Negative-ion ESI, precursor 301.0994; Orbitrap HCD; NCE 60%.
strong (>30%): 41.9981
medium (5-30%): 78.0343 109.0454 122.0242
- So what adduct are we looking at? [M-H]-
- Suggest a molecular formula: C16H15FN2O3
- Putative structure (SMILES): O=C(NCCCc1cccc(F)c1)c1ccnc(C(=O)O)c1
